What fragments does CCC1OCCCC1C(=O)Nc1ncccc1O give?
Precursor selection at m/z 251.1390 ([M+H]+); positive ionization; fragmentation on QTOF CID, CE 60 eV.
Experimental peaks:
Masse 111.0559, Int. 1.00 C5H7N2O+
Masse 94.0295, Int. 0.92 C5H4NO+
Masse 93.0454, Int. 0.41 C5H5N2+
Masse 137.0361, Int. 0.12 C6H5N2O2+
Masse 112.0397, Int. 0.04 C5H6NO2+
Masse 147.0564, Int. 0.03 C8H7N2O+
Masse 71.0501, Int. 0.03 C4H7O+
